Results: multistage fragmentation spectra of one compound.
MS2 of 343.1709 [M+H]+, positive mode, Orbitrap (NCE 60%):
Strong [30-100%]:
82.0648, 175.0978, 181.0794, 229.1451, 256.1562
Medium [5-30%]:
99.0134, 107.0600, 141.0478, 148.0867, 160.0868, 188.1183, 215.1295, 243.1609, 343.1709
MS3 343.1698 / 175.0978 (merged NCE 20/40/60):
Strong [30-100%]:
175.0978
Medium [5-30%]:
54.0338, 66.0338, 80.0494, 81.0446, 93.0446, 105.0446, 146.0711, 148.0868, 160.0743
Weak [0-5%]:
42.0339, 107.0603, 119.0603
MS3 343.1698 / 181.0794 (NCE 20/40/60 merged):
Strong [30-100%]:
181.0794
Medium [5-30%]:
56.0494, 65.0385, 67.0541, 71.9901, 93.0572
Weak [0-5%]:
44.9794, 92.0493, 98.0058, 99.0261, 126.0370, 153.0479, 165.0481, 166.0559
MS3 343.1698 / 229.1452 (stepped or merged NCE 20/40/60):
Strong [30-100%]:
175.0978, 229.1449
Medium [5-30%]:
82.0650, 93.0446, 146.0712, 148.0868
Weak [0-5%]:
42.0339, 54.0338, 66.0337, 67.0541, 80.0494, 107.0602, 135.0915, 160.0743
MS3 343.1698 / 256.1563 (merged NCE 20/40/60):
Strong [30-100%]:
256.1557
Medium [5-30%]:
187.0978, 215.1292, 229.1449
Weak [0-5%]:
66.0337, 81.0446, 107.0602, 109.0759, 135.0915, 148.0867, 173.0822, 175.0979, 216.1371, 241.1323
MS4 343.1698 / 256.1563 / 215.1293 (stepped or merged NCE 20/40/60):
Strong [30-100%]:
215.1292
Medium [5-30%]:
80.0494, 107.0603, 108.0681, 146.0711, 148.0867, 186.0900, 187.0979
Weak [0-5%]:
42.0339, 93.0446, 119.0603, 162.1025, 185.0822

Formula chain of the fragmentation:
C17H23N6S+, minus C8H12N2S gives C9H11N4+
C17H23N6S+, minus C8H10N4 gives C9H13N2S+
C17H23N6S+, minus C4H6N2S gives C13H17N4+
Elemental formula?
C17H22N6S
Annotation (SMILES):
CCc1nnc(C2CCN(c3cc(C)nc4cc(C)nn34)CC2)s1
What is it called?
1-{2,5-dimethylpyrazolo[1,5-a]pyrimidin-7-yl}-4-(5-ethyl-1,3,4-thiadiazol-2-yl)piperidine
